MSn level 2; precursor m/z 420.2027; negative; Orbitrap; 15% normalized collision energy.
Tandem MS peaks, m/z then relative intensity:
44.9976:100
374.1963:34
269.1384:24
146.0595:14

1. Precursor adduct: [M+HCOO]-
2. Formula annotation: C22H25N5O
3. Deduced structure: Cc1cc(C)nc(NC(Cc2ccccc2)C(=O)NCCc2ccncc2)n1
